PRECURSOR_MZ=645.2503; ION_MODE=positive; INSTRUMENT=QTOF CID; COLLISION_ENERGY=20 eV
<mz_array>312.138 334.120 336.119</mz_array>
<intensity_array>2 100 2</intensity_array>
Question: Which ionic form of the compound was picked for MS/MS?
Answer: [2M+Na]+
Question: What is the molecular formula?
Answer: C14H21N3O3S
Question: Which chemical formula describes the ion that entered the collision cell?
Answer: C28H42N6NaO6S2+
